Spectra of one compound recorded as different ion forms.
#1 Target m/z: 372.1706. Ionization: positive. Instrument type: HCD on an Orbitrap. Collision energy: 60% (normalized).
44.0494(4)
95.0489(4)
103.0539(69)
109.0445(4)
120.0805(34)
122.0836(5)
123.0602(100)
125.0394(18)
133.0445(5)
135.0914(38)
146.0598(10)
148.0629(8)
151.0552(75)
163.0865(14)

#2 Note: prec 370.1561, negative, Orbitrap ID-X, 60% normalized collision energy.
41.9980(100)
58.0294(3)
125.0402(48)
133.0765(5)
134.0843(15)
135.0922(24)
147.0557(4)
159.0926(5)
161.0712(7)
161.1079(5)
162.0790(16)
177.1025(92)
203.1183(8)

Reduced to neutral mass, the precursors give 371.1633 from 372.1706 as [M+H]+, 371.1634 from 370.1561 as [M-H]-.
Question: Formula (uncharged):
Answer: C20H22FN3O3
Question: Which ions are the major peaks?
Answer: from the [M+H]+ precursor, 151.0552 C9H8FO+, 135.0914 C8H11N2+, 123.0602 C8H8F+, 120.0805 C8H10N+, 103.0539 C8H7+
Question: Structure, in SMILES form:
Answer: CC(=O)Nc1c(C)cc(NC(=O)NC2COc3ccc(F)cc3C2)cc1C
Question: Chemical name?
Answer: N-(4-{[(6-fluoro-3,4-dihydro-2H-1-benzopyran-3-yl)carbamoyl]amino}-2,6-dimethylphenyl)acetamide
